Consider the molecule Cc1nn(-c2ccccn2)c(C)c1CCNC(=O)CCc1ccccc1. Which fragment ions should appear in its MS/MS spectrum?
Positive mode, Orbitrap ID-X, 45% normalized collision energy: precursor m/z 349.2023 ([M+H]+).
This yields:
strong [above 30% of base peak]: 200.1182. medium [5-30%]: 105.0697, 159.0916, 217.1450. weak [below 5%]: 91.0541.
